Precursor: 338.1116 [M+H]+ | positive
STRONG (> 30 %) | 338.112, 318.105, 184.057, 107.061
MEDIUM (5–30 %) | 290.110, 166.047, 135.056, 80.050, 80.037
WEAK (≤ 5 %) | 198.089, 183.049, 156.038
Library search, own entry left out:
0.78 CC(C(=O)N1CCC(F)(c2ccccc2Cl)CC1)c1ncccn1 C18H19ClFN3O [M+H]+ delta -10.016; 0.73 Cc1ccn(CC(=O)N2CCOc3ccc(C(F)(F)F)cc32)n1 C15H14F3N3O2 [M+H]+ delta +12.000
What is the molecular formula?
C16H14F3N3O2
Parent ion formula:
C16H15F3N3O2+
Assigned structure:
CC(C(=O)N1CCOc2ccc(C(F)(F)F)cc21)c1cncnc1
Instrument:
Bruker timsTOF Pro 2
Which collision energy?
20/40/60 eV combined
Collision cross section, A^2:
177.0
